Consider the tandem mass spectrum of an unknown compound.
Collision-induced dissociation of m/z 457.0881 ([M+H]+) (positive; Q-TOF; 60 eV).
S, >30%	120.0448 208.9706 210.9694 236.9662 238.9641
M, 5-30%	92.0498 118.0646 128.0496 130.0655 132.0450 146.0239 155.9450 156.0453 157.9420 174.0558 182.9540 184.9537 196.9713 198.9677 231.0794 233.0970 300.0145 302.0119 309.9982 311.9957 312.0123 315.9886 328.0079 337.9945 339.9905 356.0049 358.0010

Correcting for [M+H]+, the parent compound comes out at 457.0881 - 1.0073 = 456.0808 Da.
Elemental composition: C21H21BrN4O3, +2.5 ppm, RDBE 13.
What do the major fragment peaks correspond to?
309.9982 C15H9BrN3+, loss of C6H13NO3
300.0145 C14H11BrN3+, loss of C7H11NO3
236.9662 C9H6BrN2O+, loss of C12H16N2O2
208.9706 C8H6BrN2+, loss of C13H16N2O3
174.0558 C10H8NO2+, loss of C11H14BrN3O
120.0448 C7H6NO+, loss of C14H16BrN3O2
92.0498 C6H6N+, loss of C15H16BrN3O3
Compound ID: 2-[({7-bromo-4-oxo-4H-pyrido[1,2-a]pyrimidin-2-yl}methyl)amino]-N-[(oxolan-2-yl)methyl]benzamide; molecular formula C21H21BrN4O3; SMILES O=C(NCC1CCCO1)c1ccccc1NCc1cc(=O)n2cc(Br)ccc2n1
